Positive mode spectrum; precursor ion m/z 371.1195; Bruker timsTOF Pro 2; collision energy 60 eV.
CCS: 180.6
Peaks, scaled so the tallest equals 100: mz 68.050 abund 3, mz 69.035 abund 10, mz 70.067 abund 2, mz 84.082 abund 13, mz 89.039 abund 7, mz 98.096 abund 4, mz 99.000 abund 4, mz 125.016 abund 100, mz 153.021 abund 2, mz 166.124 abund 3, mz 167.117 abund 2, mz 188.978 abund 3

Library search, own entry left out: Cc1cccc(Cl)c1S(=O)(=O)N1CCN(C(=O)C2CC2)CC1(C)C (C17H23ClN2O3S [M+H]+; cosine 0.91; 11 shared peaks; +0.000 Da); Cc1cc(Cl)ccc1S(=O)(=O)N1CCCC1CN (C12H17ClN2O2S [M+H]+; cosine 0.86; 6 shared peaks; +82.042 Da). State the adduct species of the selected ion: [M+H]+. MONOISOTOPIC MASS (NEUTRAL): 370.1118. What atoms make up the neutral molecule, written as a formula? C17H23ClN2O3S. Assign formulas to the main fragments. 125.016 C7H6Cl+, 98.096 C6H12N+, 89.039 C7H5+, 84.082 C5H10N+, 69.035 C4H5O+. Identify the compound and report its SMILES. Cc1c(Cl)cccc1S(=O)(=O)N1CCN(C(=O)C2CC2)CC1(C)C.
